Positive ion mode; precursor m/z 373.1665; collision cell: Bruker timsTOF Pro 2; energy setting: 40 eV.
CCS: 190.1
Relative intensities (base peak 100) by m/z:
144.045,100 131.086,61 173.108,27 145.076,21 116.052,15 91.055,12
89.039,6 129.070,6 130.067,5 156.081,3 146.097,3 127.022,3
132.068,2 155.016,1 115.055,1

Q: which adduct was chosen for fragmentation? [M+H]+. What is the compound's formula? C22H20N4O2. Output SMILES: c1ccc2c(c1)C(c1noc(CNC(=O)c3cc4ccccc4[nH]3)n1)CCC2.
